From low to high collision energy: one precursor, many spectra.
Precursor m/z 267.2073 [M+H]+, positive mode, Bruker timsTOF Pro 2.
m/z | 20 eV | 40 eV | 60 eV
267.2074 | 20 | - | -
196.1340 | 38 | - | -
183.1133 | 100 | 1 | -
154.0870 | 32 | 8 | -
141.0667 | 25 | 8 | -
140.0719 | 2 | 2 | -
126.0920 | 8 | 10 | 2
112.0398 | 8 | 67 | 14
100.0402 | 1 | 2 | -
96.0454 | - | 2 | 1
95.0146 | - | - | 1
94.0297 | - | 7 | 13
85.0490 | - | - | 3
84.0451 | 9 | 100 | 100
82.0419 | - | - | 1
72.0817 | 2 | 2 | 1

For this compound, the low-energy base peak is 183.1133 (C9H15N2O2+) and the high-energy base peak is 84.0451 (C4H6NO+).
Chemical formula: C15H26N2O2
Predicted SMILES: CC(C)N1CC(C(=O)N2CC(C)(C)C2(C)C)CC1=O
